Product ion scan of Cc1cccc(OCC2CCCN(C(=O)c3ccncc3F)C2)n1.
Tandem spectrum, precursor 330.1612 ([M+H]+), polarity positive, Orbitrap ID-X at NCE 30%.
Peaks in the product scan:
- 124.0193 18 "C6H3FNO+"
- 136.0869 2
- 167.0615 10 "C8H8FN2O+"
- 221.1085 100 "C12H14FN2O+"
